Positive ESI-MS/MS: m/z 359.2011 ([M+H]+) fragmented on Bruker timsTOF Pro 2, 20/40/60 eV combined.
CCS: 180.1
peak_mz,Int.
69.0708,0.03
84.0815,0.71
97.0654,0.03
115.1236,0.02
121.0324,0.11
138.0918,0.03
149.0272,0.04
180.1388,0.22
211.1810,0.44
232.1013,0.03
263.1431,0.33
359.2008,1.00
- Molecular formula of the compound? C17H30N2O4S
- Annotated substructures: amide, sulfone, piperidine
- Propose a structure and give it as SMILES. CC1CC(C(=O)N2CCCC(N(C)C(=O)CCCS(C)(=O)=O)C2)C1
